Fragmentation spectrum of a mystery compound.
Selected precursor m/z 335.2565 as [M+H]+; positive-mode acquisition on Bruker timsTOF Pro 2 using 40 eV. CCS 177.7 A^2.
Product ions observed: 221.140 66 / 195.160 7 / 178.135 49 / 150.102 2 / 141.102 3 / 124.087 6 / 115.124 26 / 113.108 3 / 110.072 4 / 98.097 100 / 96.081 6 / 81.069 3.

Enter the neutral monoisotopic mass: 334.2481
What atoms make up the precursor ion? C17H31N6O+
Key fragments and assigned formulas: 221.140 C11H17N4O+, 195.160 C10H19N4+, 178.135 C10H16N3+, 124.087 C6H10N3+, 115.124 C6H15N2+, 110.072 C5H8N3+, 98.097 C6H12N+, 96.081 C6H10N+
Fragment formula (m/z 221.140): C11H17N4O+
What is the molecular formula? C17H30N6O
In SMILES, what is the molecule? Cc1cc(N2CCCC(NC(=O)N3CCCCC3CN)C2)n(C)n1
